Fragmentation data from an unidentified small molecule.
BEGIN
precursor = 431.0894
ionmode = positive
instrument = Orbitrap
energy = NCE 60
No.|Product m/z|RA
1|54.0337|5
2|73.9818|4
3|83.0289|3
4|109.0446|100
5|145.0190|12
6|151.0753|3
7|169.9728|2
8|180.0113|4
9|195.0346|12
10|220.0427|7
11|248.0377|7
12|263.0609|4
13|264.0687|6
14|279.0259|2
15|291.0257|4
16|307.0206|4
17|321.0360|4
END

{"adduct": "[M+H]+", "formula": "C21H19FN2O3S2", "smiles": "COc1ccc(-n2c(SCc3ccccc3F)nc3c(c2=O)SCC3)cc1OC"}
